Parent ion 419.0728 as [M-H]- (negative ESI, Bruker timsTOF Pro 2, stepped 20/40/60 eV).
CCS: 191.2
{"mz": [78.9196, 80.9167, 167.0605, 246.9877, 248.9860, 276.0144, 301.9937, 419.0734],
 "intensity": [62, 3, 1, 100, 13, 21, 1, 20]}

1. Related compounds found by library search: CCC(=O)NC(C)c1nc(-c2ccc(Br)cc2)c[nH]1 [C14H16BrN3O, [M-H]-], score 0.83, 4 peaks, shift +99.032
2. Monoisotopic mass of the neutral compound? 420.0797
3. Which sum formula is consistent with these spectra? C18H21BrN4O3
4. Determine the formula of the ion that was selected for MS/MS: C18H20BrN4O3-
5. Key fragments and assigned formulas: 276.0144 C12H11BrN3-, 246.9877 C11H8BrN2-, 78.9196 Br-
6. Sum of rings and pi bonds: 10
7. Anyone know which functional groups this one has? ester, methoxy, urea, benzene ring, imidazole, aryl bromide
8. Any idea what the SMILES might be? COC(=O)CCCNC(=O)N1CCc2[nH]cnc2C1c1ccc(Br)cc1
